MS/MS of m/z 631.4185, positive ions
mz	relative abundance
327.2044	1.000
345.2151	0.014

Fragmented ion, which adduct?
[2M+Na]+
Theoretical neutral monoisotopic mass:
304.2151
Provide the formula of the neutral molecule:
C18H28N2O2
Write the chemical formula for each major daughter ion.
327.2044 C18H28N2NaO2+
Instrument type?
Bruker timsTOF Pro 2
Collision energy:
40 eV
Collision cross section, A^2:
262.2
